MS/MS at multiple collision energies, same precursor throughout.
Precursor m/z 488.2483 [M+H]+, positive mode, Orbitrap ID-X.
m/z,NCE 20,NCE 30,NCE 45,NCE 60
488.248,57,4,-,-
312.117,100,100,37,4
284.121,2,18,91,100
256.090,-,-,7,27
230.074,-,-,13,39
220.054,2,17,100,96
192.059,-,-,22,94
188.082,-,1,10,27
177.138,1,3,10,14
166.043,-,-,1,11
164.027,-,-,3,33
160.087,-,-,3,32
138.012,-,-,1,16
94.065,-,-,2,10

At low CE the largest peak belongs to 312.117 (C17H18N3OS+); by high CE, 284.121 (C16H18N3S+) is largest.
What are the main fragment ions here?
312.117 C17H18N3OS+; 284.121 C16H18N3S+; 256.090 C14H14N3S+; 230.074 C12H12N3S+; 220.054 C10H10N3OS+; 192.059 C9H10N3S+; 188.082 C10H10N3O+; 177.138 C11H17N2+
Which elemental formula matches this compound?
C28H33N5OS
Proposed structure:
Cc1ccc(Sc2nccnc2N2CCCC(C(=O)N3CCN(c4cccc(C)c4)CC3)C2)cc1
Compound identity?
2-{3-[4-(3-METHYLPHENYL)PIPERAZINE-1-CARBONYL]PIPERIDIN-1-YL}-3-[(4-METHYLPHENYL)SULFANYL]PYRAZINE
